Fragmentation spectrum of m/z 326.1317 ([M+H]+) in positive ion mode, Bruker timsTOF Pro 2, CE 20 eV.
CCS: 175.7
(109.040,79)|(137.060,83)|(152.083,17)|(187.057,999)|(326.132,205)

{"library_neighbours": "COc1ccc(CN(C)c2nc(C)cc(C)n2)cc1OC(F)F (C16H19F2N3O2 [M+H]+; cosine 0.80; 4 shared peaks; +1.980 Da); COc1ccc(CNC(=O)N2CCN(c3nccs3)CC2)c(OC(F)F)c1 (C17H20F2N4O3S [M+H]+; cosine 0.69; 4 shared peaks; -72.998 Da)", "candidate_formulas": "C15H17F2N3O3 (+1.9 ppm), C11H16FN9S (+3.3 ppm), C11H21F5NO2P (+4.4 ppm), C14H19N3O6 (-9.1 ppm); 44 CHNOPSFCl formulas within 10 ppm", "formula": "C15H17F2N3O3", "smiles": "COc1cc(CN(C)C(=O)c2cnn(C)c2)ccc1OC(F)F"}
